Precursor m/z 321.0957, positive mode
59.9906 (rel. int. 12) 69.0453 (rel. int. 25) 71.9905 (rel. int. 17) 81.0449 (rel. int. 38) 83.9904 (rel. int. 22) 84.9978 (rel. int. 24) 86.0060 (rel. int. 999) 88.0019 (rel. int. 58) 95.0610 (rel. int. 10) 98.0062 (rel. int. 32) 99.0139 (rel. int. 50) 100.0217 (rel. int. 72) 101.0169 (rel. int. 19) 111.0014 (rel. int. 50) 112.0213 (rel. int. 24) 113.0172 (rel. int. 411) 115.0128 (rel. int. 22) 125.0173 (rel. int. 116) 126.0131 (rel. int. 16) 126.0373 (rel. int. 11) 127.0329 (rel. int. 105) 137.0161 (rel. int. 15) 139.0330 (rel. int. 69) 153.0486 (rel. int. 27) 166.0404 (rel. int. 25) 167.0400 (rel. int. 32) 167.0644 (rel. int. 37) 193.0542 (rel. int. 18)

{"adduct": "[M+H]+", "neutral_mass": "320.0878", "candidate_formulas": "C10H17FN6OS2 (-1.6 ppm), C13H16N6S2 (+2.0 ppm), C9H21O10P (+3.7 ppm), C14H19Cl2FN2O (+8.1 ppm); 76 CHNOPSFCl formulas within 10 ppm", "formula": "C13H16N6S2", "rdbe": "9", "smiles": "Cc1cn2nc(N3CCN(c4nccs4)C(C)C3)sc2n1", "name": "2-methyl-4-{6-methylimidazo[2,1-b][1,3,4]thiadiazol-2-yl}-1-(1,3-thiazol-2-yl)piperazine", "instrument": "Bruker timsTOF Pro 2", "collision_energy": "60 eV", "ccs": "173.3"}
